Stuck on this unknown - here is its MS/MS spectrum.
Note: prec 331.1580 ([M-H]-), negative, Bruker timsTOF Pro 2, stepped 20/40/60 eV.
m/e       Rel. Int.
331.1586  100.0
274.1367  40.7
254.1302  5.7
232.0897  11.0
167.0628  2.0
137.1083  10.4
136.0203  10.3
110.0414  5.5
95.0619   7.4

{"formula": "C17H21FN4O2", "smiles": "CCCn1nc(C)c(C(=O)Nc2ccc(F)c(C(=O)NC)c2)c1C"}
